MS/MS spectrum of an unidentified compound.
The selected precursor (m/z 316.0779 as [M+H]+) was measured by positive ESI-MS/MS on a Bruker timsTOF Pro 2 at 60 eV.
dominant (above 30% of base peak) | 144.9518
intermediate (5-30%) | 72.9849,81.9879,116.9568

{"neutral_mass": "315.0696", "fragments": "144.9518 C5H2ClOS+; 116.9568 C4H2ClS+; 81.9879 C4H2S+", "formula": "C14H18ClNO3S", "rdbe": "6", "smiles": "CC(C)(C(=O)O)C1CCCN(C(=O)c2ccsc2Cl)C1"}
